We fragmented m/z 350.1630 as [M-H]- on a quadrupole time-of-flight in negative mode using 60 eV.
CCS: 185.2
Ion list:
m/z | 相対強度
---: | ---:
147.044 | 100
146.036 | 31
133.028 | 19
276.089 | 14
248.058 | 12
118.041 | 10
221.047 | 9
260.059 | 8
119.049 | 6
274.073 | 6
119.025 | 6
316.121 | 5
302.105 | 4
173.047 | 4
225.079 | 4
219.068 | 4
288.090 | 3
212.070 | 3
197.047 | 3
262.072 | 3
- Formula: C19H21N5O2
- Resolved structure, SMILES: Cn1ncc2c(O)c(C(=O)N3CCCCCC3c3ccncc3)cnc21
